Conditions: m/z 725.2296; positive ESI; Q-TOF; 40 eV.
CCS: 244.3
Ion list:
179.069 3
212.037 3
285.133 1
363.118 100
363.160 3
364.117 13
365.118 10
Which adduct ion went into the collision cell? [2M+H]+
Based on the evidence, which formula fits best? C18H19FN2O3S
The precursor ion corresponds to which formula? C36H39F2N4O6S2+
